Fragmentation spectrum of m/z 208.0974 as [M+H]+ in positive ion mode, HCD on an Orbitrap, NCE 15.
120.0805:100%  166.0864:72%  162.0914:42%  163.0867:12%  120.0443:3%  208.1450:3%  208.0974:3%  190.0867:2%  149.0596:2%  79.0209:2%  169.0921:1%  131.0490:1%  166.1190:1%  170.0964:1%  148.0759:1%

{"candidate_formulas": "C8H14FNO4 (-2.7 ppm), C11H13NO3 (+2.8 ppm), C9H15F2NS (+3.8 ppm)", "formula": "C11H13NO3", "fragments": "166.0864 C9H12NO2+; 162.0914 C10H12NO+; 120.0805 C8H10N+", "diagnostic_ions": "120.0805 = phenylalanine immonium", "np_class": "Amino acids and Peptides > Small peptides > Dipeptides", "smiles": "C(Cc1ccccc1)(NC(C)=O)C(=O)O", "name": "N-Acetyl-L-phenylalanine"}
